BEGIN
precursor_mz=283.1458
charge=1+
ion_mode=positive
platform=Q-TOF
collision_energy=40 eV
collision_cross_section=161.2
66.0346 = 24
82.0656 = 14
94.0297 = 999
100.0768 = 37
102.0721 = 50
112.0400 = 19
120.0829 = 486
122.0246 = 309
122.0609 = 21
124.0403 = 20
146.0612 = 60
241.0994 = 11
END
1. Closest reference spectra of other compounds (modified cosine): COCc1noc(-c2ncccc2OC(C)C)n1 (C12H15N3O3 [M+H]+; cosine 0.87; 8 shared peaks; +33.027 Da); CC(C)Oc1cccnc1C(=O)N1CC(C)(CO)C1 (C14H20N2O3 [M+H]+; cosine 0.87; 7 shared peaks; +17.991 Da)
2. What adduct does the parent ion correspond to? [M+H]+
3. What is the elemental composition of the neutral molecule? C14H19FN2O3
4. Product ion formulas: 146.0612 C6H9FNO2+, 120.0829 C5H11FNO+, 102.0721 C5H9FN+
5. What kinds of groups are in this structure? amide; pyridine; morpholine
6. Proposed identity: 2-(fluoromethyl)-4-[3-(propan-2-yloxy)pyridine-2-carbonyl]morpholine
7. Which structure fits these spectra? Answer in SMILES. C1C(CF)OCCN1C(=O)c1ncccc1OC(C)C
